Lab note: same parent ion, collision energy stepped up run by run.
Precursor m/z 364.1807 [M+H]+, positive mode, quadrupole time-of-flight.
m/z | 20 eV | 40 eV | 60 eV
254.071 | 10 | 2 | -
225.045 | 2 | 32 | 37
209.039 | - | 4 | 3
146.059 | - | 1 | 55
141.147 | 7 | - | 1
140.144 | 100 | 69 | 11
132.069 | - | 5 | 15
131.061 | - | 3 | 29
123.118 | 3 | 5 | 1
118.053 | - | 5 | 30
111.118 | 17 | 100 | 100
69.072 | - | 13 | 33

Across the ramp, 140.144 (C9H18N+) is the base peak at the low end and 111.118 (C8H15+) at the high end.
Interpreted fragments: 140.144 C9H18N+; 111.118 C8H15+; 69.072 C5H9+. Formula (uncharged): C17H25N5O2S. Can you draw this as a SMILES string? CC1(C)CCCCC1NCc1nnnn1-c1ccc(S(C)(=O)=O)cc1.
